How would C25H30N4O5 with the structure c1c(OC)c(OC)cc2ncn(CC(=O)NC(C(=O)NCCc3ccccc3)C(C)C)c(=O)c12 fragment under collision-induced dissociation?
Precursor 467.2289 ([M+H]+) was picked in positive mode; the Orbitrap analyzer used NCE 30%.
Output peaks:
Major (> 30 %): 247.071 [C12H11N2O4+]
Moderate (5–30 %): 219.076 [C11H11N2O3+],318.145 [C16H20N3O4+]
